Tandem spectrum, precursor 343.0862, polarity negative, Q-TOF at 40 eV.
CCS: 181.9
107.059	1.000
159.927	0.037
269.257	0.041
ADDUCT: [M-H]-
FORMULA: C15H18ClFN2O4
SMILES: COc1cc(Cl)c(F)c(C(=O)N2CCCC(O)(CC(N)=O)C2)c1
